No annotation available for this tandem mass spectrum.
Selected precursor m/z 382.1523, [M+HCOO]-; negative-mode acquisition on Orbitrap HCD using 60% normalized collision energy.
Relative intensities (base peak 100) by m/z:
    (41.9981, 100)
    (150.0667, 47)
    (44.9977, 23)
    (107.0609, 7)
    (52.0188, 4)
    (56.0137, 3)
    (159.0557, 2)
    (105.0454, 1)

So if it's [M+HCOO]-, the molecule itself is 382.1523 - 44.9982 = 337.1541 Da.
Of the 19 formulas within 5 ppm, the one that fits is C18H19N5O2 (+0.7 ppm, RDBE 12).
Fragment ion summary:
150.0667 C7H8N3O-, loss of C12H12N2O3
107.0609 C6H7N2-, loss of C13H13N3O4
52.0188 C3H2N-, loss of C16H18N4O4
41.9981 CNO-, loss of C18H20N4O3; cyanate
Candidate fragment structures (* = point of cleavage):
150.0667 *NC(=O)c1n[nH]c2c1CCC2
107.0609 *c1n[nH]c2c1CCC2
Structure: CC(Cc1nc(-c2ccccc2)no1)NC(=O)c1n[nH]c2c1CCC2 (C18H19N5O2).
